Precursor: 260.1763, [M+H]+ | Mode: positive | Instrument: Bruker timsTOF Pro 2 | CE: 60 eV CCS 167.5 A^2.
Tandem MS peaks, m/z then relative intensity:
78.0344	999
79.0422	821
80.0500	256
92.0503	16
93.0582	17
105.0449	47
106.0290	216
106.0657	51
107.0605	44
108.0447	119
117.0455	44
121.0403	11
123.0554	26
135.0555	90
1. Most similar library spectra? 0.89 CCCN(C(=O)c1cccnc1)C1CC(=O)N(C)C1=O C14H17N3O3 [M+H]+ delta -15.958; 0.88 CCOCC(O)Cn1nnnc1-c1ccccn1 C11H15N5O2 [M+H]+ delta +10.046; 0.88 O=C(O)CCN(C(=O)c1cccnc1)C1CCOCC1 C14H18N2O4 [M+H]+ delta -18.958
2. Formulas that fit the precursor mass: C15H21N3O (+2.2 ppm), C13H26NO2P (-4.2 ppm), C14H26ClNO (-4.9 ppm), C8H18FN9 (+8.1 ppm); 6 CHNOPSFCl formulas within 10 ppm
3. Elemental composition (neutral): C15H21N3O
4. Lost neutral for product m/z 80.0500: C10H16N2O
5. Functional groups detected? amide, nitrile, pyridine
6. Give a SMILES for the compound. CCC(CC)CN(CCC#N)C(=O)c1cccnc1
7. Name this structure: N-(2-cyanoethyl)-N-(2-ethylbutyl)pyridine-3-carboxamide
